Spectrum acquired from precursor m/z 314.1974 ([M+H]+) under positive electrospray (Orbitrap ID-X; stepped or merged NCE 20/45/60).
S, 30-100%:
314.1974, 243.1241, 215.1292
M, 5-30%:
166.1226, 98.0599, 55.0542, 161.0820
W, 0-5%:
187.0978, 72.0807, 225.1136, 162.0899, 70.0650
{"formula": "C17H23N5O", "fragments": "243.1241 C13H15N4O+; 215.1292 C12H15N4+; 166.1226 C10H16NO+", "neutral_losses": "C4H9N (pyrrolidine) to 243.1241", "rdbe": "9", "smiles": "c1cc(N2CCC(C(=O)N3CCCC3)CC2)c2cnn(C)c2n1"}
